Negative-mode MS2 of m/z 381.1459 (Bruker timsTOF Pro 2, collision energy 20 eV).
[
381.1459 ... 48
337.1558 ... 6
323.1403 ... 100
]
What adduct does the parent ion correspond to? [M-H]-
Which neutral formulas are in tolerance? C21H22N2O5 (+0.8 ppm), C14H19FN8O4 (+4.8 ppm), C12H27N6O4PS (-5.3 ppm), C24H24F2S (-9.2 ppm); 110 CHNOPSFCl formulas within 10 ppm
Chemical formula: C21H22N2O5
Which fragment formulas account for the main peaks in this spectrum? 337.1558 C20H21N2O3-, 323.1403 C19H19N2O3-
Any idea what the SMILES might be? Cc1ccc(N2CCCC2=O)c(C(=O)NCc2cccc(OCC(=O)O)c2)c1
